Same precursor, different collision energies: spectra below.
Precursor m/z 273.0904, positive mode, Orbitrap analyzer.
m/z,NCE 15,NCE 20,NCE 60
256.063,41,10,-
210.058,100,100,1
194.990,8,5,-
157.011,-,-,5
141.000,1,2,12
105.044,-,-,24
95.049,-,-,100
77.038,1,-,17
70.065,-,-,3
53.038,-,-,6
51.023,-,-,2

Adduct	[M+NH4]+
Fragments	256.063 C11H14NO4S+, 210.058 C10H12NO2S+, 141.000 C6H5O2S+, 77.038 C6H5+
Formula	C11H13NO4S
Class	Carboxylic acids and derivatives
Smiles	O=C(O)C1CCCN1S(=O)(=O)c1ccccc1
